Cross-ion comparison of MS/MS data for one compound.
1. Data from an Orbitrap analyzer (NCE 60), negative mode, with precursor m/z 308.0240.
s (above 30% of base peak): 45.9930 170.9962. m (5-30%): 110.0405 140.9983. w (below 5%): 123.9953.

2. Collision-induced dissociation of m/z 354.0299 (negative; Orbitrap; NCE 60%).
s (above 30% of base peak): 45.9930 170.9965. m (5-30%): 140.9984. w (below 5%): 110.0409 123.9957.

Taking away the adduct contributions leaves 309.0313 from 308.0240 as [M-H]-, 309.0317 from 354.0299 as [M+HCOO]-.
Question: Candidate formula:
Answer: C13H9ClFN3O3
Question: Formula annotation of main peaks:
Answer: from the [M-H]- precursor, 170.9962 C6H4ClN2O2-; 123.9953 C6H3ClN-; 110.0405 C6H5FN-; 45.9930 NO2-
Question: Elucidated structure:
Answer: O=C(Nc1ccc(F)cc1)Nc1ccc(Cl)c([N+](=O)[O-])c1
Question: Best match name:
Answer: DTHIB
